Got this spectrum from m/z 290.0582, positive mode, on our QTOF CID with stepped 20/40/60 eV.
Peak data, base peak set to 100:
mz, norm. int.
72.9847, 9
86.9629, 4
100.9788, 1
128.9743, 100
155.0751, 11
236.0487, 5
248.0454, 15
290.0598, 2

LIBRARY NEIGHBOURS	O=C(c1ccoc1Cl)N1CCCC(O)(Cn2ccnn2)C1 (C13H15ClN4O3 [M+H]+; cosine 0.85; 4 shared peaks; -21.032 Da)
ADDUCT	[M+H-CH3OH]+
CANDIDATE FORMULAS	C16H16ClNO4 (+1.1 ppm), C17H11F4NO (-1.7 ppm), C20H10F3N (+1.9 ppm), C9H13ClF5N5 (-2.6 ppm), C13H13FN5O2P (-6.1 ppm); 73 CHNOPSFCl formulas within 10 ppm
FORMULA	C16H16ClNO4
FRAGMENTS	236.0487 C12H11ClNO2+, 155.0751 C11H9N+, 128.9743 C5H2ClO2+, 72.9847 C3H2Cl+
GROUPS	ester, amide, methoxy, benzene ring, furan, aryl chloride
SMILES	COC(=O)CCN(C(=O)c1ccoc1Cl)c1ccccc1C
